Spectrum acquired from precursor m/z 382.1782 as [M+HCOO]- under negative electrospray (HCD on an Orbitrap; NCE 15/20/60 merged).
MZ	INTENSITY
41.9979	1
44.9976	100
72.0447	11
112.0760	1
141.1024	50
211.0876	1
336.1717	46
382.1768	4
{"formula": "C17H24FN3O3", "precursor_ion": "C18H25FN3O5-", "fragments": "336.1717 C17H23FN3O3-", "neutral_losses": "CH2O2 (formic acid from the adduct) to 336.1717", "rdbe": "7", "groups": "amide; urea; benzene ring; piperidine; aryl fluoride", "smiles": "CCOc1ccc(CNC(=O)N2CCCC(C(=O)NC)C2)cc1F"}
